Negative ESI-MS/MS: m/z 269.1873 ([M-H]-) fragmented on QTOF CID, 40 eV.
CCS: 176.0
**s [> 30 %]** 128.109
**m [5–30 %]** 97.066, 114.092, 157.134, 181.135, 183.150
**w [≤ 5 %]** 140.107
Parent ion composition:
C14H25N2O3-
Fragment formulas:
128.109 C7H14NO-; 114.092 C6H12NO-; 97.066 C6H9O-
Formula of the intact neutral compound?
C14H26N2O3
Which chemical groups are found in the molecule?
carboxylic acid, amide, tertiary amine, piperazine
Structure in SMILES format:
CCC(C)CC(=O)N1CCN(C(C)CC(=O)O)CC1
What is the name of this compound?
3-[4-(3-methylpentanoyl)piperazin-1-yl]butanoic acid
